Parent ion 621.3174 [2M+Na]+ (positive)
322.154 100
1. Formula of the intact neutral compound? C17H21N3O2
2. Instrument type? Bruker timsTOF Pro 2
3. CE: 40 eV
4. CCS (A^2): 238.1
